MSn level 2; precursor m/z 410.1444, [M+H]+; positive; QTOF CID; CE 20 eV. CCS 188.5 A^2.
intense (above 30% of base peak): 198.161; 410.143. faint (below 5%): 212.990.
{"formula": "C19H28BrN3O2", "groups": "lactam, alcohol, tertiary amine, benzene ring, piperazine, aryl bromide", "smiles": "N1(C2CCCN(C)C2=O)CCN(C(C)(CO)c2ccc(Br)cc2)CC1", "name": "3-{4-[2-(4-bromophenyl)-1-hydroxypropan-2-yl]piperazin-1-yl}-1-methylpiperidin-2-one"}
